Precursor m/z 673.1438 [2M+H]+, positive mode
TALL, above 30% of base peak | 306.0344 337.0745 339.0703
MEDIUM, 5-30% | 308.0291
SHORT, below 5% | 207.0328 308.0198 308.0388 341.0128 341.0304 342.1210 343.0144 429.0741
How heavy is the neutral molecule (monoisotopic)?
336.0677
What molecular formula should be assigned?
C16H14ClFN2O3
Structure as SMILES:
CNC(=O)c1cc(NC(=O)Cc2ccc(O)cc2Cl)ccc1F
Chemical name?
5-[2-(2-chloro-4-hydroxyphenyl)acetamido]-2-fluoro-N-methylbenzamide
MS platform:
Bruker timsTOF Pro 2
Which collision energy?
40 eV
Collision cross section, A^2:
241.7
